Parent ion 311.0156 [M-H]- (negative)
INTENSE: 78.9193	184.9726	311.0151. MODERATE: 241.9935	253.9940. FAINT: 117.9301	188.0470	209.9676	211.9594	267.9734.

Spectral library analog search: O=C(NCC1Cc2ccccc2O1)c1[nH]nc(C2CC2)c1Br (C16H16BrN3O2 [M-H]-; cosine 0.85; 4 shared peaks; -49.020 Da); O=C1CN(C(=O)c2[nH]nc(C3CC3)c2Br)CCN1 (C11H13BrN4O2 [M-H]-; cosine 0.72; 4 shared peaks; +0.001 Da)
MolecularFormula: C11H13BrN4O2
Diagnostic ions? 78.9193 = bromide
Elucidated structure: CN1CN(C(=O)c2[nH]nc(C3CC3)c2Br)CC1=O
Instrument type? Bruker timsTOF Pro 2
Collision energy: stepped 20/40/60 eV
Collision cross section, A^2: 163.7
